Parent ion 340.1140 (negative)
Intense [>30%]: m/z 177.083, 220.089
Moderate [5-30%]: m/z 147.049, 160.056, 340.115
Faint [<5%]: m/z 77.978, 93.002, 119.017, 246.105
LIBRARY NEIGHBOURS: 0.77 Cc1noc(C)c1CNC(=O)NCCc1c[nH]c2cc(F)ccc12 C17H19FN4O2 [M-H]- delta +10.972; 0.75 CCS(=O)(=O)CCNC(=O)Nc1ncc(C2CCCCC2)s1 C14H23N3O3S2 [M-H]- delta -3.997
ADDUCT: [M-H]-
FORMULA: C15H20FN3O3S
FRAGMENTS: 246.105 C13H13FN3O-, 220.089 C11H11FN3O-, 177.083 C10H10FN2-
SMILES: CC(CS(C)(=O)=O)NC(=O)NCCc1c[nH]c2ccc(F)cc12
INSTRUMENT: Bruker timsTOF Pro 2
COLLISION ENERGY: 20/40/60 eV combined
CCS: 187.1
